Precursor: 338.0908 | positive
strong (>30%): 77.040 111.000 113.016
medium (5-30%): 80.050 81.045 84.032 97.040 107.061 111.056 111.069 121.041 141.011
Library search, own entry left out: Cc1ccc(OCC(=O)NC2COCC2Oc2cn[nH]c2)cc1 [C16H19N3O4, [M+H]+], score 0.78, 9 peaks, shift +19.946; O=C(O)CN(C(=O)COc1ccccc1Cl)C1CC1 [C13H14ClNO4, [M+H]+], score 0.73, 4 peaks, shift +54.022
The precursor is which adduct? [M+H]+
Assigned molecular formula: C15H16ClN3O4
Which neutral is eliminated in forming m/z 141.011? C8H11N3O3
Any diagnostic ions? 77.040 = phenyl
Which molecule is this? 2-(2-chlorophenoxy)-N-[(3S,4S)-4-(1H-pyrazol-4-yloxy)oxolan-3-yl]acetamide
Please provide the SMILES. O=C(COc1ccccc1Cl)NC1COCC1Oc1cn[nH]c1
Which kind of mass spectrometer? Bruker timsTOF Pro 2
Which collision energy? 60 eV
CCS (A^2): 171.2
